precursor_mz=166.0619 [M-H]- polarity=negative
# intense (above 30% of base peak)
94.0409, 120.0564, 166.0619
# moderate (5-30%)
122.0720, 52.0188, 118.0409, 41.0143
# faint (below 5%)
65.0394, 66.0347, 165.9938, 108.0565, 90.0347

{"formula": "C7H9N3O2", "fragments": "122.0720 C6H8N3-, 120.0564 C6H6N3-, 118.0409 C6H4N3-, 94.0409 C4H4N3-, 65.0394 C5H5-", "groups": "carboxylic acid", "smiles": "O=C(O)C1CCCc2ncnn21", "instrument": "Orbitrap ID-X, MSn scans merged into one pseudo-MS2", "collision_energy": "merged NCE 20/30/40/60"}
